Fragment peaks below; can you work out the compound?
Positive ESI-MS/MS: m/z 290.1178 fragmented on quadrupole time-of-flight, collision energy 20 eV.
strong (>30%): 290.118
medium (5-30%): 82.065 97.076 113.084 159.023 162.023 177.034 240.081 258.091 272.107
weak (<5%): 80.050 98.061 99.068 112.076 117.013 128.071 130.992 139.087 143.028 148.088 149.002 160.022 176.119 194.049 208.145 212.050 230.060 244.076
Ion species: [M+H]+. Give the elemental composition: C11H19N3O4S. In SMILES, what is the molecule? O=S(=O)(c1ccnn1CC)N1CC(OC)CC1CO. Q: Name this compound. [(2S,4S)-1-[(1-ethyl-1H-pyrazol-5-yl)sulfonyl]-4-methoxypyrrolidin-2-yl]methanol.
